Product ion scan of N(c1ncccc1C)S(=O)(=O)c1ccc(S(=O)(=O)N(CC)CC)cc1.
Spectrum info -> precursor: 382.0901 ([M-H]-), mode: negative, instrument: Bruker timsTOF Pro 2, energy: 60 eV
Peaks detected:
strong (>30%): 182.0854
medium (5-30%): 246.0475 [C12H10N2O2S-] 139.9941 91.0427 [C6H5N-]
weak (<5%): 198.0802 181.0777 105.0461 [C6H5N2-] 90.0351 [C6H4N-] 76.0314 [C6H4-]
CCS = 186.9
